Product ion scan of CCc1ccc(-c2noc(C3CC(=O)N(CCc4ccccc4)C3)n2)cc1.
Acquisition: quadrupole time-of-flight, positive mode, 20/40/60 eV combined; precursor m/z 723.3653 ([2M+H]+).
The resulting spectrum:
strong: [362.188 [C22H24N3O2+]]
medium: [105.071 [C8H9+]; 134.097 [C9H12N+]; 188.108 [C12H14NO+]; 216.103]
weak: [147.093 [C9H11N2+]]
